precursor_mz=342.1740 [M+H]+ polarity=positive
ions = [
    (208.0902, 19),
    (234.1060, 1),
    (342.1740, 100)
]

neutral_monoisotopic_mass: 341.1674
Candidate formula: C18H23N5S
Which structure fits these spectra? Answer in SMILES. CSc1nc(C2CC2)cc(N2CCN(Cc3ccccn3)CC2)n1
Instrument: Orbitrap ID-X
Which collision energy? NCE 20
